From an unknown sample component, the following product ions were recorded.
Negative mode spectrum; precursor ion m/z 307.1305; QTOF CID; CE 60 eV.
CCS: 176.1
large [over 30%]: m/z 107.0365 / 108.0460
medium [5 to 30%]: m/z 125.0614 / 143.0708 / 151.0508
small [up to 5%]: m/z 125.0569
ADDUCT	[M-H]-
NEUTRAL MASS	308.1372
PRECURSOR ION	C15H19N2O5-
FRAGMENTS	143.0708 C7H11O3-, 125.0614 C7H9O2-, 108.0460 C6H6NO-
FORMULA	C15H20N2O5
RDBE	7
GROUPS	carboxylic acid; amide; pyridine
SMILES	Cn1cc(C(=O)NCC(C(=O)O)C2CCOCC2)ccc1=O
